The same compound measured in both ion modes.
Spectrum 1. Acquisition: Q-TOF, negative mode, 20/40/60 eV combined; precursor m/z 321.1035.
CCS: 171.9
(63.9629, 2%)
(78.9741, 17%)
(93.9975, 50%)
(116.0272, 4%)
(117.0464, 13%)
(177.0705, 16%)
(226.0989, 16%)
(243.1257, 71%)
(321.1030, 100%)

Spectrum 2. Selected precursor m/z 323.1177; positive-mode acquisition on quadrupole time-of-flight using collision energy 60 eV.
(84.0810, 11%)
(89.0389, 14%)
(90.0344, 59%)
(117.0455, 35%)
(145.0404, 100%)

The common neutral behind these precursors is 322.1108 from 321.1035 as [M-H]-; 322.1104 from 323.1177 as [M+H]+.
1. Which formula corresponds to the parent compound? C14H18N4O3S
2. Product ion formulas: from the [M+H]+ precursor, 145.0404 C8H5N2O+, 117.0455 C7H5N2+, 90.0344 C6H4N+, 84.0810 C5H10N+
3. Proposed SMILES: CS(=O)(=O)NC1CCCN(C(=O)c2n[nH]c3ccccc23)C1
